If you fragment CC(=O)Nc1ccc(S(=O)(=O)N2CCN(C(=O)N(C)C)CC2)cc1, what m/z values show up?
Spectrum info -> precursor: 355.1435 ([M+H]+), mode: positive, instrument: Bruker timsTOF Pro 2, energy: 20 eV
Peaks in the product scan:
72.0444:68[C3H6NO+] 162.0554:44 198.0228:18[C8H8NO3S+] 220.0753:2[C7H14N3O3S+] 266.0968:4[C12H16N3O2S+] 282.0897:2[C12H16N3O3S+] 310.0860:98[C13H16N3O4S+] 312.0848:9 355.1436:100[C15H23N4O4S+]
CCS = 179.1
